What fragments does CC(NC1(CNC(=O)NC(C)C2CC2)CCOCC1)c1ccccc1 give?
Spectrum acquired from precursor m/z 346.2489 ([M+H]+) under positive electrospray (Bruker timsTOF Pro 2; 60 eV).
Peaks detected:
   ProductMz  rel_int [%]
     105.071          100
      97.066           37
      79.055           29
      77.039           25
     103.055           19
      84.081           10
      67.054            9
      96.082            9
      69.070            7
     114.092            6
      86.097            6
      81.058            4
      94.066            2
      68.050            2
